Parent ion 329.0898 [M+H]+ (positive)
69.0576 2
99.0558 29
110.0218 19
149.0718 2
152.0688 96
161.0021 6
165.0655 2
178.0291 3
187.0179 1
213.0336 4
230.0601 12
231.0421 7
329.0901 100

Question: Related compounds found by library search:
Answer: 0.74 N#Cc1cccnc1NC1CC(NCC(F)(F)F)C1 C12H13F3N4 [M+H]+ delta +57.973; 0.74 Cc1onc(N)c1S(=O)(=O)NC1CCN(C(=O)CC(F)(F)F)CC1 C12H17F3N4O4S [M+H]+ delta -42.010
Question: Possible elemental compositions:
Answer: C12H19ClF2N2O2S (+0.4 ppm), C10H15F3N4O3S (+2.5 ppm), C16H16F3O2P (-4.5 ppm); 84 CHNOPSFCl formulas within 10 ppm
Question: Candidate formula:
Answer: C10H15F3N4O3S
Question: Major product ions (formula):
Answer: 231.0421 C6H10F3N2O2S+; 230.0601 C8H12N3O3S+; 213.0336 C8H9N2O3S+; 161.0021 C4H5N2O3S+; 152.0688 C6H9F3N+; 110.0218 C3H3F3N+; 99.0558 C4H7N2O+
Question: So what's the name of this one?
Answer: 3-amino-5-methyl-N-{3-[(2,2,2-trifluoroethyl)amino]cyclobutyl}-1,2-oxazole-4-sulfonamide
Question: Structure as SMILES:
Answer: Cc1onc(N)c1S(=O)(=O)NC1CC(NCC(F)(F)F)C1
Question: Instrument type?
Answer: Bruker timsTOF Pro 2
Question: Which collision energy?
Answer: 20 eV
Question: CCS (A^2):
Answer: 165.3
